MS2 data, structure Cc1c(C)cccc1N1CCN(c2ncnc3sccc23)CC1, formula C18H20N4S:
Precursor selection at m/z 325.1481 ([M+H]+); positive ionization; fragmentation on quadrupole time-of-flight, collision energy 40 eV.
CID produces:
n,Mass,rel. int.,ion
1,131.0735,7,C9H9N+
2,132.0809,8,C9H10N+
3,133.0888,11,C9H11N+
4,134.0965,9,C9H12N+
5,137.0173,50,C6H5N2S+
6,146.0947,5,C10H12N+
7,148.1125,15,C10H14N+
8,150.0254,4,
9,151.0329,41,
10,160.1124,7,C11H14N+
11,174.1282,4,C12H16N+
12,178.0441,100,C8H8N3S+
13,180.0413,6,
14,189.1390,9,C12H17N2+
15,204.0595,22,C10H10N3S+
16,325.1482,27,C18H21N4S+
